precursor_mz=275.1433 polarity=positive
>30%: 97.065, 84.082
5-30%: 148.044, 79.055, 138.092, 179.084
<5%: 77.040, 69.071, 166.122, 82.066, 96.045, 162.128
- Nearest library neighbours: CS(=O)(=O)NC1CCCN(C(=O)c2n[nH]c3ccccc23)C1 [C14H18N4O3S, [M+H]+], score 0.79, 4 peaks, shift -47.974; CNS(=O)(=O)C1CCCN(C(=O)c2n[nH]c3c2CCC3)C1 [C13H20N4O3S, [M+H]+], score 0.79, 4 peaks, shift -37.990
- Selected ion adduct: [M+H]+
- Give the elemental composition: C12H22N2O3S
- Top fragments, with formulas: 148.044 C5H10NO2S+, 138.092 C8H12NO+, 97.065 C6H9O+, 84.082 C5H10N+, 79.055 C6H7+
- Are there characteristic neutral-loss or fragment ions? 84.082 = tetrahydropyridinium (piperidine type)
- Structure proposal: CNS(=O)(=O)C1CCN(C(=O)C2CC2(C)C)CC1
- MS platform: Bruker timsTOF Pro 2
- CE: 40 eV
- CCS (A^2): 160.8
